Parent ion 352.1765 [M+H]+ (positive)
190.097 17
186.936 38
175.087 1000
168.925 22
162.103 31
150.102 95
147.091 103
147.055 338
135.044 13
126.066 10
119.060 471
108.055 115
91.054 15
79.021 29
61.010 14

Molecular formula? C19H21N5O2
Assign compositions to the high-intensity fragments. 175.087 C10H11N2O+; 147.091 C9H11N2+; 147.055 C8H7N2O+; 119.060 C7H7N2+; 108.055 C5H6N3+
What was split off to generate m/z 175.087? C9H11N3O
Putative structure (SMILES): C(=O)(Cn1c(=O)n(CC)c2ccccc21)Nc1cnc(CC2CC2)nc1
MS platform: Orbitrap ID-X
Which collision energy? NCE 60%
